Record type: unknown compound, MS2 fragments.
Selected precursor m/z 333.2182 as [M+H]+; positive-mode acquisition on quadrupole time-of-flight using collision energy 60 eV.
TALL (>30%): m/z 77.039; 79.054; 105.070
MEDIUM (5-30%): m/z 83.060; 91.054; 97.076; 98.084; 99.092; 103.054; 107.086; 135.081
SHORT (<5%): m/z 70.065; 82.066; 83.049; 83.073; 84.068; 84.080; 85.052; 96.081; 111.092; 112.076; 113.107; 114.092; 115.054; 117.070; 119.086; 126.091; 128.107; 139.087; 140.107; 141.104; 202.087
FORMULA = C19H28N2O3
SMILES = Cc1cc(C)cc(OCC(=O)N2CCN(CC3CCOC3)CC2)c1
